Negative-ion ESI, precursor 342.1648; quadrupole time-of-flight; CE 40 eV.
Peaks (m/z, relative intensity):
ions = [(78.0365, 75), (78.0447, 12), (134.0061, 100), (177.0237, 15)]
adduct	[M-H]-
neutral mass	343.1718
formula	C19H25N3OS
groups	urea; thioether; benzene ring; pyridine
smiles	CC(C)Sc1ccc(C(C)NC(=O)N(C)Cc2ccncc2)cc1
